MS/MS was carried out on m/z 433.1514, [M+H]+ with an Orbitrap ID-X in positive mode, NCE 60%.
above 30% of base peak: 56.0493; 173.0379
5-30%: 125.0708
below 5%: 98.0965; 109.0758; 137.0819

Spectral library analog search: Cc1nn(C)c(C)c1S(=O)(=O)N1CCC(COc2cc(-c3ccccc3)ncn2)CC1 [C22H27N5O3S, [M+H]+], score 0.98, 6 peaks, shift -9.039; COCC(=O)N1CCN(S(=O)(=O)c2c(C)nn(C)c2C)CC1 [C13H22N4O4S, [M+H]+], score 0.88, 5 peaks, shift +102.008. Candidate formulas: C18H23F3N4O3S (-0.4 ppm), C16H26F2O11 (-0.5 ppm), C26H25ClN2S (+3.3 ppm), C15H25ClN8O3S (-4.1 ppm), C24H27ClFO2P (+4.6 ppm); 109 CHNOPSFCl formulas within 5 ppm. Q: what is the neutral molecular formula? C18H23F3N4O3S. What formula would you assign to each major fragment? 173.0379 C6H9N2O2S+, 109.0758 C6H9N2+, 56.0493 C3H6N+. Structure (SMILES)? Cc1nn(C)c(C)c1S(=O)(=O)N1CCC(COc2cccc(C(F)(F)F)n2)CC1.
